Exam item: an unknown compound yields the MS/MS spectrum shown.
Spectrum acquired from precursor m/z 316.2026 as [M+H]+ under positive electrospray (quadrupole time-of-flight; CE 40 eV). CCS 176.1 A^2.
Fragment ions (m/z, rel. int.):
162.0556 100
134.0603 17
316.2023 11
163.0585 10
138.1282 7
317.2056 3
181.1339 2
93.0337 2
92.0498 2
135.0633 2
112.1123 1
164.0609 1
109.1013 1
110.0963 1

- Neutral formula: C18H25N3O2
- SMILES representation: CC(=O)Nc1cccc(C(=O)N2CCC3(CCNCC3)CC2)c1
- Name: N-(3-{3,9-diazaspiro[5.5]undecane-3-carbonyl}phenyl)acetamide
